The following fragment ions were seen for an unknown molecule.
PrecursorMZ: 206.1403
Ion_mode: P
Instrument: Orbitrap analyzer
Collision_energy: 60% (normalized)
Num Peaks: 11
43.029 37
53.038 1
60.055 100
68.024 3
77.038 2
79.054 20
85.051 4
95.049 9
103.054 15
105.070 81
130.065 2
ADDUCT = [M+H]+
FORMULA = C10H15N5
SMILES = NC(N)=NC(N)=NCCc1ccccc1
NAME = Phenformin
